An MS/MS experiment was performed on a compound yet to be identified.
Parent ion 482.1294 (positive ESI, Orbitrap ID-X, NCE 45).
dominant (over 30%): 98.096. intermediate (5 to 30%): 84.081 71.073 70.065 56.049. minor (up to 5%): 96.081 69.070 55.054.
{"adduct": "[M+H]+", "formula": "C25H24ClN3O3S", "smiles": "c1(OCCN2CCCC2)ccc(-n2cnc3cc(-c4ccc(Cl)cc4)sc3c2=O)cc1OC"}
